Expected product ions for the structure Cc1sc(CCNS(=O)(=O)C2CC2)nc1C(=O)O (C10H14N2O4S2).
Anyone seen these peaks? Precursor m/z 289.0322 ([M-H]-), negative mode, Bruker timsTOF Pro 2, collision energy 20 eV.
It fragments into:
245.042:393[C9H13N2O2S2-] 158.028:41[C6H8NO2S-] 157.043:62[C6H9N2OS-] 156.012:999[C6H6NO2S-] 146.027:35[C5H8NO2S-] 141.048:53[C6H9N2S-] 140.041:44[C6H8N2S-] 139.033:32[C6H7N2S-] 125.072:21 112.022:312[C5H6NS-] 105.000:44[C3H5O2S-] 70.995:116
Collision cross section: 182.6
